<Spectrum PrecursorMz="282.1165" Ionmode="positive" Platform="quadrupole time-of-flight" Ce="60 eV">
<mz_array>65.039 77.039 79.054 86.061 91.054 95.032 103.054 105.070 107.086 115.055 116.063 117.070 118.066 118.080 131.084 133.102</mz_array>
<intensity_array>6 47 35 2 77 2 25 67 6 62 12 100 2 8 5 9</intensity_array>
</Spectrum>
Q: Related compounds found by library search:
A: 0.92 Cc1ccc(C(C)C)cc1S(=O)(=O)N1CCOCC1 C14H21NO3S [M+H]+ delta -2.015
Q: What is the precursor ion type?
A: [M+H-H2O]+
Q: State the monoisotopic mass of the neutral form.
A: 299.1191
Q: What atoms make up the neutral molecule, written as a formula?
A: C14H21NO4S
Q: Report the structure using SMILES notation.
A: Cc1cc(C)c(C)c(S(=O)(=O)NCCCC(=O)O)c1C
Q: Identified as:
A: 4-(2,3,5,6-tetramethylbenzenesulfonamido)butanoic acid
